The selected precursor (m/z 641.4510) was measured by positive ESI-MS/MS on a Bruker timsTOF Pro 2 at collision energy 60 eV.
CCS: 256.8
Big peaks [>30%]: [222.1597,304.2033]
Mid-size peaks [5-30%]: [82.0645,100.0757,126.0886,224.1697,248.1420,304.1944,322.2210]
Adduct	[2M+H]+
Neutral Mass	320.2212
Formula	C17H28N4O2
Groups	amide; primary amine; piperidine
Smiles	C1CN(C(=O)C(C)(C)CN)CCC1Cc1nc(C2CCC2)no1
